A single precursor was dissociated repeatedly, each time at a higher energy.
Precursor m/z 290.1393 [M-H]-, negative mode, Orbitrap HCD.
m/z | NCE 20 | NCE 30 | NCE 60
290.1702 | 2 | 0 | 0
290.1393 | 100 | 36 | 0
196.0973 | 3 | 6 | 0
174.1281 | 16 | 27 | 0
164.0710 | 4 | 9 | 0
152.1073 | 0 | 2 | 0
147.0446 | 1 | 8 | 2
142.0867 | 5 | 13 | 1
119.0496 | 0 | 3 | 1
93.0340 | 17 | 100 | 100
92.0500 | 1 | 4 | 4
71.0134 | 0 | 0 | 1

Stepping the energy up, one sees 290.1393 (C16H20NO4-) lose its lead to 93.0340 (C6H5O-).
1. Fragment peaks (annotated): 174.1281 C12H16N-; 142.0867 C7H12NO2-; 93.0340 C6H5O-
2. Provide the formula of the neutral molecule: C16H21NO4
3. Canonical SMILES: CC(Oc1ccccc1)C(=O)N1CCC(CC(=O)O)CC1
